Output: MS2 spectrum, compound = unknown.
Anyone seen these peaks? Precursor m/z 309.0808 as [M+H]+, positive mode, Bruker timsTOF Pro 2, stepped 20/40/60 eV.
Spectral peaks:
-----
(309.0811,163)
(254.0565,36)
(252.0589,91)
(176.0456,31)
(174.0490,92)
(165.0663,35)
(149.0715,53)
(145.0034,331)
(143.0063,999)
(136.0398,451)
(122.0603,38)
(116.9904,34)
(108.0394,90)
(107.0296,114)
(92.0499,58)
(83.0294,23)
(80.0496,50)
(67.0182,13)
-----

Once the [M+H]+ adduct is accounted for, M = 309.0808 - 1.0073 = 308.0735 Da.
formula_candidates=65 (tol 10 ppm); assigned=C15H14ClFN2O2; error=+2.4 ppm; rdbe=9
Explained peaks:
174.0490 C8H10ClFN+, loss of C7H5NO2
165.0663 C8H9N2O2+, loss of C7H6ClF
143.0063 C7H5ClF+, loss of C8H10N2O2
136.0398 C7H6NO2+, loss of C8H9ClFN
107.0296 C7H4F+, loss of C8H11ClN2O2
92.0499 C6H6N+, loss of C9H9ClFNO2
80.0496 C5H6N+, loss of C10H9ClFNO2
Rough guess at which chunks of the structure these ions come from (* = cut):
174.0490 *N(C)Cc1ccc(Cl)c(F)c1
165.0663 *N(C)C(=O)c1c[nH]c(C)cc1=O
143.0063 *Cc1ccc(Cl)c(F)c1
136.0398 *C(=O)c1c[nH]c(C)cc1=O
Annotation: c1(Cl)ccc(CN(C)C(=O)c2c[nH]c(C)cc2=O)cc1F, C15H14ClFN2O2
